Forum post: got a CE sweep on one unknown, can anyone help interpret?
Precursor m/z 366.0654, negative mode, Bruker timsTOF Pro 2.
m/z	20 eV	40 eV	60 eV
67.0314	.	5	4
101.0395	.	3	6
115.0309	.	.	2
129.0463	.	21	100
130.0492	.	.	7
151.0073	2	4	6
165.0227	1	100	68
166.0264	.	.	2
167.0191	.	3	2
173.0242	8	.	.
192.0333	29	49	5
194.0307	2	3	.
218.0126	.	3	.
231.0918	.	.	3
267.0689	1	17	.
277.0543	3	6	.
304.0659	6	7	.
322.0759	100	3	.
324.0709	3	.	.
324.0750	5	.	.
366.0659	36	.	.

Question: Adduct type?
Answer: [M-H]-
Question: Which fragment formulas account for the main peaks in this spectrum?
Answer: 322.0759 C18H13ClN3O-; 192.0333 C9H7ClN3-
Question: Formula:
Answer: C19H14ClN3O3
Question: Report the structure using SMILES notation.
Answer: O=C1OC(C(=O)Nc2cc(Cl)ccc2-n2cccn2)Cc2ccccc21
